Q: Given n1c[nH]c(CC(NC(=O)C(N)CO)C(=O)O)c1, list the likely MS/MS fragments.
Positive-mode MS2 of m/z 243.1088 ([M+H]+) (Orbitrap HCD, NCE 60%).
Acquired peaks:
S (above 30% of base peak): 110.0711. M (5-30%): 60.0442 83.0602 93.0446 95.0602. W (below 5%): 42.0338 81.0445 82.0524.
